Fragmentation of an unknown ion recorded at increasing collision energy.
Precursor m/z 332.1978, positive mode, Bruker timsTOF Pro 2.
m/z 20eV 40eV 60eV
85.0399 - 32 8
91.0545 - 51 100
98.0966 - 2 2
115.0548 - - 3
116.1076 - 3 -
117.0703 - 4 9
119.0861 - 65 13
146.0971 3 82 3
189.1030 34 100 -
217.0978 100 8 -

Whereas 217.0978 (C12H13N2O2+) is the most intense fragment under gentle conditions, 91.0545 (C7H7+) prevails under harsh ones.
Q: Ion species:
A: [M+H]+
Q: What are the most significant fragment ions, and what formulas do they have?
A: 217.0978 C12H13N2O2+; 189.1030 C11H13N2O+; 146.0971 C10H12N+; 119.0861 C9H11+; 91.0545 C7H7+; 85.0399 C3H5N2O+
Q: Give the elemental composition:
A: C18H25N3O3
Q: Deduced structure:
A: C1(C)CC(O)CN(C(=O)CN2CCC(c3ccccc3)NC2=O)C1
Q: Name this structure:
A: rac-1-{2-[(3R,5S)-3-hydroxy-5-methylpiperidin-1-yl]-2-oxoethyl}-4-phenyl-1,3-diazinan-2-one
